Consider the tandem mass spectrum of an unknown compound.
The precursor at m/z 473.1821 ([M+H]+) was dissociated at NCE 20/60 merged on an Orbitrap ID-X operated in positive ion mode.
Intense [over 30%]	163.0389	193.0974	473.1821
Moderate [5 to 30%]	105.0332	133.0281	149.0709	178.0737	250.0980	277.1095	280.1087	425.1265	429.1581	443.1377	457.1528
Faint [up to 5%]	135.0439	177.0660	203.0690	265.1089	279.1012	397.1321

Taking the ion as [M+H]+, the neutral mass is 473.1821 - 1.0073 = 472.1748 Da.
For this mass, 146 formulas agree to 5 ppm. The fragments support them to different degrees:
C17H26FN8O5P +0.1 ppm, 100%
C26H24N4O5 +0.3 ppm, 100%
C19H29F4N2O5P -0.4 ppm, 98%
C24H26F2N4O2S +0.8 ppm, 97%
C19H24N10O3S -1.1 ppm, 100%
Candidate C26H24N4O5 preferred (+0.3 ppm, RDBE 17); candidates such as C19H24N10O3S achieve the same coverage only with more heteroatom kinds.
Working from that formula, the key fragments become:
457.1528 C25H21N4O5+, loss of CH4
425.1265 C24H17N4O4+, loss of C2H8O
280.1087 C16H14N3O2+, loss of C10H11NO3
277.1095 C16H13N4O+, loss of C10H12O4
250.0980 C15H12N3O+, loss of C11H13NO4
163.0389 C9H7O3+, loss of C17H18N4O2
105.0332 C7H5O+, loss of C19H20N4O4; benzoyl
Which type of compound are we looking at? Benzenoids > Benzene and substituted derivatives > Anilides
Confirmed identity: Lotamilast, C26H24N4O5, CNc1nc(-c2cccc(NC(=O)c3ccc(C(=O)OC)cc3)c2)c2cc(OC)c(OC)cc2n1
